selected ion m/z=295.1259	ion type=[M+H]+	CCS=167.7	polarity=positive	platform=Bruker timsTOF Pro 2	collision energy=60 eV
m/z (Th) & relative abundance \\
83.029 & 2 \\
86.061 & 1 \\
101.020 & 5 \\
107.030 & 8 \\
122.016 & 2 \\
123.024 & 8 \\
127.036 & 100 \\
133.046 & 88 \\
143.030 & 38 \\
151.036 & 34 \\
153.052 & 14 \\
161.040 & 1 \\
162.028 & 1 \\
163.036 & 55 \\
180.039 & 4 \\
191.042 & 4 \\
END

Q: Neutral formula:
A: C15H16F2N2O2
Q: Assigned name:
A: rac-1-[(1R,2R)-2-(2,4-difluorophenyl)cyclopropanecarbonyl]-3-methylazetidine-3-carboxamide
Q: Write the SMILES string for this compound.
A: c1(F)ccc(C2CC2C(=O)N2CC(C)(C(N)=O)C2)c(F)c1
